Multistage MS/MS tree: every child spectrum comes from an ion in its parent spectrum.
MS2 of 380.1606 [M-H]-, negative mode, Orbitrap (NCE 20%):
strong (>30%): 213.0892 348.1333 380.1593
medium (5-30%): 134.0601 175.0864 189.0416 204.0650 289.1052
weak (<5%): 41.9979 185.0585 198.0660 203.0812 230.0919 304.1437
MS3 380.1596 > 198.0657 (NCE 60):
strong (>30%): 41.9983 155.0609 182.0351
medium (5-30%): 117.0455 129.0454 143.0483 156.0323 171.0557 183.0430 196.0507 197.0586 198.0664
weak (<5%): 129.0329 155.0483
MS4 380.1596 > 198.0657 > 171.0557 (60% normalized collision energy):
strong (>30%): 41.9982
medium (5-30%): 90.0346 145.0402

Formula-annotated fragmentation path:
C21H22N3O4- -(C10H14O3)-> C11H8N3O- -(CHN)-> C10H7N2O-
Empirical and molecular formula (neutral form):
C21H23N3O4
Which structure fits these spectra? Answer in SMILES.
COC(=O)C(Cc1ccccc1)NC(=O)c1cc(C(C)C)nc2onc(C)c12
Compound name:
EiM08-20111
